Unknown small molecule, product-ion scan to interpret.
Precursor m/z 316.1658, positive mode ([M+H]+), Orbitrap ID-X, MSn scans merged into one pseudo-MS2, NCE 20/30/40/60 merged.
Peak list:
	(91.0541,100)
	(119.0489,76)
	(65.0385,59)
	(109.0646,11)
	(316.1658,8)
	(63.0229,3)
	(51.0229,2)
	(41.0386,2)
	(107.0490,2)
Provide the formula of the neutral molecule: C17H21N3O3. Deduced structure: Cc1ccccc1C(=O)N1CCC2(CC1)C(=O)N(C)C(=O)N2C. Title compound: 1,3-dimethyl-8-(2-methylbenzoyl)-1,3,8-triazaspiro[4.5]decane-2,4-dione.
